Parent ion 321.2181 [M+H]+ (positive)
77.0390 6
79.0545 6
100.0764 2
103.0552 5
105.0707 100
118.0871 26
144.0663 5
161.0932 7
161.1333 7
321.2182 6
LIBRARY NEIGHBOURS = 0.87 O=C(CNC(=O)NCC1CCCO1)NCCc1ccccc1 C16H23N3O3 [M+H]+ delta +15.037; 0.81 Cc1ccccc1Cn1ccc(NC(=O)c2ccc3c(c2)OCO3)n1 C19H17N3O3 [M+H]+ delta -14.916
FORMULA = C18H28N2O3
PRECURSOR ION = C18H29N2O3+
RDBE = 6
SMILES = C1CN(C(=O)NC(CC(C)C)c2ccccc2C)CC(CO)O1
INSTRUMENT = Bruker timsTOF Pro 2
COLLISION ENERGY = stepped 20/40/60 eV
CCS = 179.3
